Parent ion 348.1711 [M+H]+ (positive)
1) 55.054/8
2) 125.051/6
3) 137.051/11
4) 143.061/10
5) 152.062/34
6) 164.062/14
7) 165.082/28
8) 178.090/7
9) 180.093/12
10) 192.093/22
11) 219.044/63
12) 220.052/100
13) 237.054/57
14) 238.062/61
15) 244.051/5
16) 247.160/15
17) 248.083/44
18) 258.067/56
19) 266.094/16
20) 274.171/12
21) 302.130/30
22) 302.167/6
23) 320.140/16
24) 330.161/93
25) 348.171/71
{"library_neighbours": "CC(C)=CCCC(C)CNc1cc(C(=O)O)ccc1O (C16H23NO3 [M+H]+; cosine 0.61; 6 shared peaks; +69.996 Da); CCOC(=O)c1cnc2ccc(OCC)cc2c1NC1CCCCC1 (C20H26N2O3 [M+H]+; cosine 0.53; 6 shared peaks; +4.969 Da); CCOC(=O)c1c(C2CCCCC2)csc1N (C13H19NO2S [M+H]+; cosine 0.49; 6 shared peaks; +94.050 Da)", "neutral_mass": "347.1645", "candidate_formulas": "C12H23FN7O2P (+1.0 ppm), C18H22FN3O3 (-2.0 ppm), C9H24F2N7O3P (-2.3 ppm); 26 CHNOPSFCl formulas within 5 ppm", "formula": "C18H22FN3O3", "precursor_ion": "C18H23FN3O3+", "fragments": "330.161 C18H21FN3O2+, 258.067 C13H9FN3O2+, 248.083 C12H11FN3O2+, 238.062 C10H9FN3O3+, 220.052 C10H7FN3O2+", "class": "Quinoline carboxylic acids", "smiles": "CCn1cc(C(=O)O)c(=O)c2c(N)c(F)c(NC3CCCCC3)cc21", "instrument": "Orbitrap ID-X", "collision_energy": "NCE 60%"}
